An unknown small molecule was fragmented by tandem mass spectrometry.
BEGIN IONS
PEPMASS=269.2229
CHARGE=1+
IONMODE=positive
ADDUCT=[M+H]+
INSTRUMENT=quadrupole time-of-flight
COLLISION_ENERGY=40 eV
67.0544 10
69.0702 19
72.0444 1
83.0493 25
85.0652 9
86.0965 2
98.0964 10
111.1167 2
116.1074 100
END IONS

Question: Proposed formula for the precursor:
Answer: C15H29N2O2+
Question: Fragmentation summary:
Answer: 116.1074 C6H14NO+; 98.0964 C6H12N+; 85.0652 C5H9O+; 83.0493 C5H7O+; 69.0702 C5H9+; 67.0544 C5H7+
Question: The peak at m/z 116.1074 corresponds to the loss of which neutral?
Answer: C9H15NO
Question: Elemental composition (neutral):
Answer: C15H28N2O2
Question: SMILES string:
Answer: C1CCCC1(CC)CNC(=O)N(C)CC1CCOC1
